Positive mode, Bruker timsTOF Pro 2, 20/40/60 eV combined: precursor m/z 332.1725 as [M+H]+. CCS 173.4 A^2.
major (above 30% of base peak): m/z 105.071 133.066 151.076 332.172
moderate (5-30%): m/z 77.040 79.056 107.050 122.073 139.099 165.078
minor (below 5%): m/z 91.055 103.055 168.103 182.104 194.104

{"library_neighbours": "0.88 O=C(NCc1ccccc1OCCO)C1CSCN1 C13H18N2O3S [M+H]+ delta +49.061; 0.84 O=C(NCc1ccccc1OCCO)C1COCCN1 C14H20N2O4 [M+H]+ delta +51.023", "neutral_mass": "331.1644", "formula": "C16H21N5O3", "smiles": "O=C(NCc1ccccc1OCCO)NC1CCc2ncnn2C1", "name": "1-{[2-(2-hydroxyethoxy)phenyl]methyl}-3-{5H,6H,7H,8H-[1,2,4]triazolo[1,5-a]pyridin-6-yl}urea"}
